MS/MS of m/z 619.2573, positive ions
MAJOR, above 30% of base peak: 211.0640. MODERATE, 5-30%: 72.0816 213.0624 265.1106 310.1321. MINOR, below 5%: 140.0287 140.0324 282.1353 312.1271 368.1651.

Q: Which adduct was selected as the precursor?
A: [2M+H]+
Q: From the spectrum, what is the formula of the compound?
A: C15H20ClN3O2
Q: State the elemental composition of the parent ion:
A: C30H41Cl2N6O4+
Q: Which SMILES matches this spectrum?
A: CC(C)C(N)C(=O)NC1CCN(c2ccccc2Cl)C1=O
Q: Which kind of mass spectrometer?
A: Bruker timsTOF Pro 2
Q: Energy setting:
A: 40 eV
Q: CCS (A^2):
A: 235.5
